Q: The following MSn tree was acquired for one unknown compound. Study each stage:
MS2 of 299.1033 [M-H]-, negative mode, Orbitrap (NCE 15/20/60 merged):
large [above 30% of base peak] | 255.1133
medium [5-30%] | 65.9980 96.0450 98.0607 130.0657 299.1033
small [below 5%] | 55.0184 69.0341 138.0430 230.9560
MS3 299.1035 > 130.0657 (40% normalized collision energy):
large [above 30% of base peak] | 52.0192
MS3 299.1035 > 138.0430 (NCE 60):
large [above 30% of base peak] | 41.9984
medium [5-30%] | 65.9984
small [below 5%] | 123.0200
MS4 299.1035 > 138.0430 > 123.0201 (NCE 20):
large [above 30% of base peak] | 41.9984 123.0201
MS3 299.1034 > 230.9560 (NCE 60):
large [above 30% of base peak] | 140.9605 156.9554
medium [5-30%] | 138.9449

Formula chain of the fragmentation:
C16H15N2O4- -(C7H7NO4)-> C9H8N-
C16H15N2O4- -(C10H9O2)-> C6H6N2O2- -(CH3)-> C5H3N2O2-
Formula	C16H16N2O4
Smiles	Cc1noc(C)c1C(=O)NC1(C(=O)O)CCc2ccccc21
